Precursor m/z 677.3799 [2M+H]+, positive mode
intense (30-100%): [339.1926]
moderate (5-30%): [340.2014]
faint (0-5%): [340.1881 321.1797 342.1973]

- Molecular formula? C18H22N6O
- What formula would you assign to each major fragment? 339.1926 C18H23N6O+
- Instrument: Bruker timsTOF Pro 2
- Collision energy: 40 eV
- Collision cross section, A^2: 282.0
